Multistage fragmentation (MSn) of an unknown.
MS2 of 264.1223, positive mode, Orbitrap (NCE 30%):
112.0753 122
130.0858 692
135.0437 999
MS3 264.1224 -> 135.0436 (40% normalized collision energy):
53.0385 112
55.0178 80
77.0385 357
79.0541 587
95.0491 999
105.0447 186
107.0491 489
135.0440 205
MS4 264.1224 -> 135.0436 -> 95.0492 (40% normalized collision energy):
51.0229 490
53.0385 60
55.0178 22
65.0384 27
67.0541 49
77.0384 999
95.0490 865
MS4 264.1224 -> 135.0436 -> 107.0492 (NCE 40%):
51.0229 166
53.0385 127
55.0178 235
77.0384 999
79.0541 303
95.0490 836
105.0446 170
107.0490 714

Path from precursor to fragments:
C14H18NO4+ -(C6H11NO2)-> C8H7O2+ -(C2O)-> C6H7O+
C14H18NO4+ -(C6H11NO2)-> C8H7O2+ -(CO)-> C7H7O+
Q: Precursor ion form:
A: [M+H]+
Q: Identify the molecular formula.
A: C14H17NO4
Q: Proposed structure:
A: OC(=O)C1CCN(C(=O)c2cc(C)ccc2O)CC1
